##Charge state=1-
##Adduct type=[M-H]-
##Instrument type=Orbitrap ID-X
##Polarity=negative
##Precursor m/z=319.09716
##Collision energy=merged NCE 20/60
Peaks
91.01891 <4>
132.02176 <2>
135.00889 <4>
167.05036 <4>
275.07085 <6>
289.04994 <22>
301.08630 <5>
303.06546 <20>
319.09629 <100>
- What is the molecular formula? C20H16O4
- Top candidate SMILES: c1cc2c(cc1-c1coc3cc(O)ccc3c1=O)C=CC(C)(C)O2
- What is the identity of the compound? Corylin
- What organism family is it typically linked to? Fabaceae
